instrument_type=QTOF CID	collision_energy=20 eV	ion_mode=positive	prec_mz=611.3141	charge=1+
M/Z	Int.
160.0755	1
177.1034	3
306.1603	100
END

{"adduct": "[2M+H]+", "formula": "C19H19N3O", "precursor_ion": "C38H39N6O2+", "smiles": "CC(NCC1CC(=O)Nc2ccccc21)c1cccc(C#N)c1", "name": "3-(1-{[(2-oxo-1,2,3,4-tetrahydroquinolin-4-yl)methyl]amino}ethyl)benzonitrile"}
